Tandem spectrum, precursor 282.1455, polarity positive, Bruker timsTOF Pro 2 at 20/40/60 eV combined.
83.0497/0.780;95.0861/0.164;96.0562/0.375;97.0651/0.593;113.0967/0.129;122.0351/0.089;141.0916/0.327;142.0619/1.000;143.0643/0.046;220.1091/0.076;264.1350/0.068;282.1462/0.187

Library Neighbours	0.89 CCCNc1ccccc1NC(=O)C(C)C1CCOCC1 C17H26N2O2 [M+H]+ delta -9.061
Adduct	[M+H]+
Formula	C13H19N3O4
Fragments	142.0619 C5H8N3O2+; 141.0916 C8H13O2+; 97.0651 C6H9O+; 96.0562 C4H6N3+; 83.0497 C5H7O+
Groups	carboxylic acid, amide, pyrazole
Smiles	CC(C(=O)Nc1ccn(CC(=O)O)n1)C1CCOCC1
